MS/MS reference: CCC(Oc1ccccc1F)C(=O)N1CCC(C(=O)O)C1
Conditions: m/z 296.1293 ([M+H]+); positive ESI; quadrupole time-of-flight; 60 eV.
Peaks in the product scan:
70.0656 (41), 83.0295 (19), 95.0292 (11), 98.0604 (100), 110.0602 (26), 116.0710 (60), 125.0398 (15), 170.0817 (10)
CCS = 163.6
